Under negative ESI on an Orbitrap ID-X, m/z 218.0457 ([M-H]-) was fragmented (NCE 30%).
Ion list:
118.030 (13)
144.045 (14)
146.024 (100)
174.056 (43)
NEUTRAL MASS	219.0532
PRECURSOR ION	C11H8NO4-
FORMULA	C11H9NO4
RDBE	8
SMILES	O=C(O)c1cc2cc3c(cc2[nH]1)OCCO3
